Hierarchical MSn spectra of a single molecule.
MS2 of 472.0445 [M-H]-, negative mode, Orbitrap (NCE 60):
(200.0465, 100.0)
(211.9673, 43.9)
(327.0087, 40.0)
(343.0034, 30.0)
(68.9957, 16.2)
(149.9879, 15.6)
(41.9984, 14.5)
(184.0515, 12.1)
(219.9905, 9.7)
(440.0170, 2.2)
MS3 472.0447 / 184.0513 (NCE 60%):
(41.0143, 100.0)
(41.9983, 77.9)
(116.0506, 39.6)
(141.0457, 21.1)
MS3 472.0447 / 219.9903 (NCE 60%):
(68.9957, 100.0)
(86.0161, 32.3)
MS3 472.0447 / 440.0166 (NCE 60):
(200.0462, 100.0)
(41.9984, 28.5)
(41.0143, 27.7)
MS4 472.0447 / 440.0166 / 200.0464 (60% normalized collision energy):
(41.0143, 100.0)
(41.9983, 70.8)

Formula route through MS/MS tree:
C20H15Cl2F3N3O3-, minus C10H9Cl2F3O2 gives C10H6N3O-
C20H15Cl2F3N3O3-, minus CH4O gives C19H11Cl2F3N3O2-, minus C9H5Cl2F3 gives C10H6N3O2-
Neutral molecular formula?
C20H16Cl2F3N3O3
Superclass/class:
Benzene and substituted derivatives / Benzoic acids and derivatives
Candidate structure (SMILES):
CON=CNC(=O)c1ccc(C2=NOC(c3cc(Cl)cc(Cl)c3)(C(F)(F)F)C2)cc1C
Name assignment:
Fluxametamide
